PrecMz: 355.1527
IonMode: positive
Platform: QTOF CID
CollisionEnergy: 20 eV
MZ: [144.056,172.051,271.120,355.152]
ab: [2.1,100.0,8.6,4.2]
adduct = [M+H]+
formula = C17H18N6O3
smiles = Cc1noc(C2C(C)OCCN2C(=O)c2cccc(-c3ncn[nH]3)c2)n1
